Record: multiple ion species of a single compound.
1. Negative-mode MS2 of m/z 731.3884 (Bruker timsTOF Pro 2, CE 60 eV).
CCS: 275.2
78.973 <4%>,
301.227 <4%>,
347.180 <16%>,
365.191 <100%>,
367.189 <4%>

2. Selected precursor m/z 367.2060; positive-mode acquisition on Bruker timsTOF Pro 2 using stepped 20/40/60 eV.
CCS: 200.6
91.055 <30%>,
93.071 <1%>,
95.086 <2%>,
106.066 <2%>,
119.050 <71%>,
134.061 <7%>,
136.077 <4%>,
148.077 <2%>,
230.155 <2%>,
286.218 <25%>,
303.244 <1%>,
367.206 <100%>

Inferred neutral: 366.1978 from 731.3884 as [2M-H]-, 366.1987 from 367.2060 as [M+H]+
Formula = C19H30N2O3S
Fragments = from the [2M-H]- precursor, 365.191 C19H29N2O3S-, 347.180 C19H27N2O2S-, 78.973 HNO2S-
Smiles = CC(C)(C)C1CCC(CNC(=O)c2cccc(CS(N)(=O)=O)c2)CC1
